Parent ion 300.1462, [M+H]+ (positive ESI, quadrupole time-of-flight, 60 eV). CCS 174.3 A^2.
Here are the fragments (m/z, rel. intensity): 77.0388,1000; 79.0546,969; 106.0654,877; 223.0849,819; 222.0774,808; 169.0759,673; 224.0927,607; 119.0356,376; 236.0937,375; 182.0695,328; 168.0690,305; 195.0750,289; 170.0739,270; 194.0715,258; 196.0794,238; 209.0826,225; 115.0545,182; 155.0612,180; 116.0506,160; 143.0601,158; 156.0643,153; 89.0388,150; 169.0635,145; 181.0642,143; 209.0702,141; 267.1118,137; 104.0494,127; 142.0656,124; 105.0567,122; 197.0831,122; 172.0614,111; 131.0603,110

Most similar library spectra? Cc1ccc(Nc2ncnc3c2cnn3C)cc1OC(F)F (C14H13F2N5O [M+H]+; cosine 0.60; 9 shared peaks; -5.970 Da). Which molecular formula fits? C15H17N5O2. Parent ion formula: C15H18N5O2+. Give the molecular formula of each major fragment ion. 236.0937 C13H10N5+; 224.0927 C12H10N5+; 222.0774 C12H8N5+; 209.0826 C12H9N4+; 119.0356 C5H3N4+; 106.0654 C7H8N+; 79.0546 C6H7+; 77.0388 C6H5+. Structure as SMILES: COCc1cccc(Nc2ncnc3c2cnn3CCO)c1.
